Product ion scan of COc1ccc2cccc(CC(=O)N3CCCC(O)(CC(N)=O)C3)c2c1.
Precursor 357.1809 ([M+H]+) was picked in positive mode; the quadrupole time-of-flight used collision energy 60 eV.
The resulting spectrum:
peak_mz: [81.058, 82.065, 96.081, 115.054, 124.076, 128.062, 141.070, 156.058, 171.081]
intensity: [4, 7, 76, 3, 8, 41, 7, 20, 100]
annotation: ["C5H7N+", "C5H8N+", "C6H10N+", "C9H7+", "C7H10NO+", "C10H8+", "C11H9+", "C11H8O+", "C12H11O+"]
